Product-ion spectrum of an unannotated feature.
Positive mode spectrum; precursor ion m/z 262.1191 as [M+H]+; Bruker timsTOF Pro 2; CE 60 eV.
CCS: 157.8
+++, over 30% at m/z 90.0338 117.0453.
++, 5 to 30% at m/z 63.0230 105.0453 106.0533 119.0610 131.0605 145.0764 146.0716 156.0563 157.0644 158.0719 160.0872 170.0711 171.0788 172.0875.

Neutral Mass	261.1113
Formula	C13H15N3O3
Groups	carboxylic acid, alcohol, nitrile, pyridine, piperidine
Smiles	c1(C)nc(N2CCCC(O)(C(=O)O)C2)ccc1C#N
